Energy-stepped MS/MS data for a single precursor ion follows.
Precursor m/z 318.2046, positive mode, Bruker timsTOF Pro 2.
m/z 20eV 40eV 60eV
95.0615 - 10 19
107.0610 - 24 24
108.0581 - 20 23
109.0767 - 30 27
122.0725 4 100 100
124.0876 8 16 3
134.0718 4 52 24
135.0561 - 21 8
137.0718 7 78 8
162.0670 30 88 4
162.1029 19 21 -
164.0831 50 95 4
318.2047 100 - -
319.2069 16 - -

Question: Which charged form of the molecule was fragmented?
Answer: [M+H]+
Question: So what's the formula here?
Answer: C15H23N7O
Question: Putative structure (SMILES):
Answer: CCN1CCN(C(=O)c2nnn(-c3cnn(C)c3)c2C)C(C)C1
Question: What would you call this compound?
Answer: 4-ethyl-2-methyl-1-[5-methyl-1-(1-methyl-1H-pyrazol-4-yl)-1H-1,2,3-triazole-4-carbonyl]piperazine
